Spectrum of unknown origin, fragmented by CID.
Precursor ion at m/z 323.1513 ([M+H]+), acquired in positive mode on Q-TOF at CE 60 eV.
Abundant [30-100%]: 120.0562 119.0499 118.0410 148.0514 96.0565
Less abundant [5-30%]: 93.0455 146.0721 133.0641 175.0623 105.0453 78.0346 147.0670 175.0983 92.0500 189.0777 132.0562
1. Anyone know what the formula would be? C18H18N4O2
2. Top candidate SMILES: c1ccc(C2(C)CN(C(=O)c3ccc4nncn4c3)CCO2)cc1
